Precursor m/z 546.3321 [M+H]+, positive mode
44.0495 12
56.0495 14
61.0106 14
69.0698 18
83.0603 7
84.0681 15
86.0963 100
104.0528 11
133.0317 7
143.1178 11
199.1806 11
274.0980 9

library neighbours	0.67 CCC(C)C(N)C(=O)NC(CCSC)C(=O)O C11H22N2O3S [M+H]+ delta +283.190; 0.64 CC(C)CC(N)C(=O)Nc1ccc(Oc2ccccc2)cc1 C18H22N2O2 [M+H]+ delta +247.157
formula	C25H47N5O6S
fragments	86.0963 C5H12N+; 84.0681 C4H8N2+; 69.0698 C5H9+
smiles	CCC(C)C(N)C(=O)NC(C(=O)NCC(=O)NC(CC(C)C)C(=O)NC(CCSC)C(=O)O)C(C)CC
instrument	Orbitrap ID-X, MSn scans merged into one pseudo-MS2
collision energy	merged NCE 20/30/40/60
